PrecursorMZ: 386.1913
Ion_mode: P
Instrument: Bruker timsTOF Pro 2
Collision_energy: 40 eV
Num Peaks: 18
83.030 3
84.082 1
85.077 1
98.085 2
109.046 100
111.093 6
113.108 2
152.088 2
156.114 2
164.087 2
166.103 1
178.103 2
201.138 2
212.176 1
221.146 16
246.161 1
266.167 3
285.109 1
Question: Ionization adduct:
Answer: [M+H]+
Question: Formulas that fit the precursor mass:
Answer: C18H28FN3O3S (+1.3 ppm), C15H33Cl2N5S (+1.7 ppm), C12H27N5O9 (+8.2 ppm); 70 CHNOPSFCl formulas within 10 ppm
Question: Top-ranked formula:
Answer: C18H28FN3O3S
Question: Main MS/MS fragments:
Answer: 111.093 C6H11N2+, 109.046 C7H6F+
Question: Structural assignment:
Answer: C(C(=O)NC(C)(C)C)N1CCCN(S(=O)(=O)Cc2ccc(F)cc2)CC1
